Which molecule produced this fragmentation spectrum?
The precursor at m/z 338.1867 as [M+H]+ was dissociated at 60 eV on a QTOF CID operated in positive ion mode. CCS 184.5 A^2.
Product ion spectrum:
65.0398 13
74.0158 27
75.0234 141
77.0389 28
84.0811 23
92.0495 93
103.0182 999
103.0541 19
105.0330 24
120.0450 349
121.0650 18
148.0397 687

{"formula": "C20H23N3O2", "smiles": "NC(=O)c1ccc(C(=O)Nc2ccc(CCN3CCCC3)cc2)cc1"}
